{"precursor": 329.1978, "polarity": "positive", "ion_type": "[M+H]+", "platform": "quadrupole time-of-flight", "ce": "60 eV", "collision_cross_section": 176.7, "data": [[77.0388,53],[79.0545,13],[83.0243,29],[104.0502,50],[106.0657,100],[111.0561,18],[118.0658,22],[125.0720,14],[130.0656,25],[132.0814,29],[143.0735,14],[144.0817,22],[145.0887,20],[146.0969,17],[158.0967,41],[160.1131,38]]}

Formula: C18H24N4O2
Determine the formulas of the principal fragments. 160.1131 C11H14N+; 158.0967 C11H12N+; 106.0657 C7H8N+; 104.0502 C7H6N+; 77.0388 C6H5+
Please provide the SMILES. n1c(C)noc1CCCC(=O)NCC1CCN(c2ccccc2)C1
